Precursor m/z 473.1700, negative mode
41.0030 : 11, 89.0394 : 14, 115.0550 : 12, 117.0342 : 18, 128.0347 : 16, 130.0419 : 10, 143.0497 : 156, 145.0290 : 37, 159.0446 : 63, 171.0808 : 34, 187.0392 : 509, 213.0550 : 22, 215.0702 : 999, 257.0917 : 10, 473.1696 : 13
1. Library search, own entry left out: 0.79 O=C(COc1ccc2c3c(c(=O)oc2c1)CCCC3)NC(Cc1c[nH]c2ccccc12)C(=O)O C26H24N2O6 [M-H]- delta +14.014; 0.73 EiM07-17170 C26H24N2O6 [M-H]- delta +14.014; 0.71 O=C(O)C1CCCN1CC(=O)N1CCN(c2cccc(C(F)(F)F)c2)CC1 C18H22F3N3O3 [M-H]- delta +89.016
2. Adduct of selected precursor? [M-H]-
3. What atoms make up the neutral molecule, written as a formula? C27H26N2O6
4. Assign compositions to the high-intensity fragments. 215.0702 C13H11O3-, 187.0392 C11H7O3-, 171.0808 C12H11O-, 159.0446 C10H7O2-, 145.0290 C9H5O2-, 143.0497 C10H7O-
5. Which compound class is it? Organic acids and derivatives > Carboxylic acids and derivatives
6. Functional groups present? carboxylic acid, amide, benzene ring, indole
7. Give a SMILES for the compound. CC(Oc1ccc2c3c(c(=O)oc2c1)CCCC3)C(=O)NC(Cc1c[nH]c2ccccc12)C(=O)O
8. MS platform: Orbitrap ID-X, MSn scans merged into one pseudo-MS2
9. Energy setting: NCE 20/30/40/60 merged
